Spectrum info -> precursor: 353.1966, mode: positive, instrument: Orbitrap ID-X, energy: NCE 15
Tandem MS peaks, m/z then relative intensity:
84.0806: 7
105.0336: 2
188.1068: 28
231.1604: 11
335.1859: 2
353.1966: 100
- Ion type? [M+H]+
- what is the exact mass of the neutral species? 352.1899
- Precursor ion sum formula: C20H25N4O2+
- Peak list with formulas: 231.1604 C13H19N4+, 188.1068 C12H14NO+, 84.0806 C5H10N+
- Ion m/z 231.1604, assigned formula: C13H19N4+
- Loss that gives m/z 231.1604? C7H6O2
- What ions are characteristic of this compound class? 105.0336 = benzoyl, 84.0806 = tetrahydropyridinium (piperidine type)
- Which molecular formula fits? C20H24N4O2
- Double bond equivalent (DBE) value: 11
- What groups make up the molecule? amide, benzene ring, piperidine, pyrazole
- SMILES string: O=C(NC1CCCN(C(=O)c2ccccc2)C1)c1n[nH]c2c1CCCC2
